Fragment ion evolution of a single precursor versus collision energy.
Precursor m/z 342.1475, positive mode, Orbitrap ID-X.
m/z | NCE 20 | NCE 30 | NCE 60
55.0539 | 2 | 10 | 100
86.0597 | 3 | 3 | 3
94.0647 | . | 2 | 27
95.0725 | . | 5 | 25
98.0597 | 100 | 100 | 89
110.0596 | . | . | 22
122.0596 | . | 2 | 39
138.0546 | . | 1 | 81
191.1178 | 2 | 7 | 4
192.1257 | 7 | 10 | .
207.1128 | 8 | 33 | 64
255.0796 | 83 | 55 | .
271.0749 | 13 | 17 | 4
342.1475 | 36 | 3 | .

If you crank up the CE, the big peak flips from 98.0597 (C5H8NO+) to 55.0539 (C4H7+).
Q: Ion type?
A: [M+H]+
Q: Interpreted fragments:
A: 271.0749 C11H15N2O4S+; 255.0796 C11H15N2O3S+; 122.0596 C7H8NO+; 98.0597 C5H8NO+; 95.0725 C6H9N+; 94.0647 C6H8N+; 55.0539 C4H7+
Q: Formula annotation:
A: C15H23N3O4S
Q: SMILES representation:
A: S(=O)(=O)(c1cc(C(=O)N2CCCC2)n(C)c1C)N1CCOCC1
Q: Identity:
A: 4-{[1,2-DIMETHYL-5-(PYRROLIDINE-1-CARBONYL)-1H-PYRROL-3-YL]SULFONYL}MORPHOLINE
